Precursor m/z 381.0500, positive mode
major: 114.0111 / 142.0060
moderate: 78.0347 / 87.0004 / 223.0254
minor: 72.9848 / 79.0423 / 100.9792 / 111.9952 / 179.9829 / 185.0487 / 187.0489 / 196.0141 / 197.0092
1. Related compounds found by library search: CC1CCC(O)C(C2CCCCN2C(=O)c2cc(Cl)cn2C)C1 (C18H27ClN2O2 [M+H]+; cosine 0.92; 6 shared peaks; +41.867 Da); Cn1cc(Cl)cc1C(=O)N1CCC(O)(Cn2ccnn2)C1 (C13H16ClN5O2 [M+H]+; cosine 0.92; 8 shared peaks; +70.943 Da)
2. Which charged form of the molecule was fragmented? [M+H]+
3. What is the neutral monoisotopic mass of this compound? 380.0419
4. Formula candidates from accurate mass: C25H13ClS (+0.2 ppm), C14H13Cl2F3N4O (+2.3 ppm), C16H13ClF4O4 (-3.0 ppm), C11H16N4O7S2 (-8.7 ppm); 202 CHNOPSFCl formulas within 10 ppm
5. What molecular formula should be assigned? C14H13Cl2F3N4O
6. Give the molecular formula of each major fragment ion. 142.0060 C6H5ClNO+
7. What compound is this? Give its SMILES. Cn1cc(Cl)cc1C(=O)NCCNc1ncc(C(F)(F)F)cc1Cl
8. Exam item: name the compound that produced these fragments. 4-chloro-N-(2-{[3-chloro-5-(trifluoromethyl)pyridin-2-yl]amino}ethyl)-1-methyl-1H-pyrrole-2-carboxamide
9. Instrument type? Bruker timsTOF Pro 2
10. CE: 60 eV
11. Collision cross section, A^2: 183.9
